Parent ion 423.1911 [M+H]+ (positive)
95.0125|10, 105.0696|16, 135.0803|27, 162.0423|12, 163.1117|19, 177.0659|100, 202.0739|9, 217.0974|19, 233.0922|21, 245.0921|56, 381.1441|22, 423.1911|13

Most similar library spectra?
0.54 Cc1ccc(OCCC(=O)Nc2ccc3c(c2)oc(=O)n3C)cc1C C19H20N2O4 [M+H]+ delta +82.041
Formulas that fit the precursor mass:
C12H26F4N8O2S (+0.6 ppm), C24H26N2O5 (-0.8 ppm), C23H32FO2PS (-1.5 ppm), C11H25F3N8O6 (-2.6 ppm); 74 CHNOPSFCl formulas within 5 ppm
Formula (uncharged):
C24H26N2O5
Note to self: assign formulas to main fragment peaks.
381.1441 C21H21N2O5+, 245.0921 C13H13N2O3+, 233.0922 C12H13N2O3+, 217.0974 C12H13N2O2+, 177.0659 C9H9N2O2+, 163.1117 C11H15O+, 135.0803 C9H11O+, 105.0696 C8H9+
Compound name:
N-(3-{[(2-isopropyl-5-methylphenoxy)acetyl]amino}-4-methoxyphenyl)-2-furamide
Structure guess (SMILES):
CC(C)c1ccc(C)cc1OCC(=O)Nc1cc(NC(=O)c2ccco2)ccc1OC
Instrument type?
Orbitrap ID-X
CE:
merged NCE 20/30/60
